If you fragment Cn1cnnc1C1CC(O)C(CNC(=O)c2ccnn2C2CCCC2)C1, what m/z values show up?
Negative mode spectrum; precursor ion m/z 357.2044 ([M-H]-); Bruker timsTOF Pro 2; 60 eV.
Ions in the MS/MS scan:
intense (over 30%): 67.030 108.082
moderate (5 to 30%): 82.040 178.099
